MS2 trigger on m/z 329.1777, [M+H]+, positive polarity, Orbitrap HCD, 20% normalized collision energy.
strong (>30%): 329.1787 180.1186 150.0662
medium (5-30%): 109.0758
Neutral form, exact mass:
328.1699
Formula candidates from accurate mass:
C15H30F2OS2 (-0.6 ppm), C18H21FN4O (+1.5 ppm), C15H22F2N4O2 (-2.0 ppm), C18H29FS2 (+2.9 ppm), C10H28N6O2S2 (-3.3 ppm); 19 CHNOPSFCl formulas within 5 ppm
Predicted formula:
C18H21FN4O
Q: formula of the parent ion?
C18H22FN4O+
Structure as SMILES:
CCc1ncc(NC(=O)N2CCC(Cc3ccc(F)cc3)C2)cn1
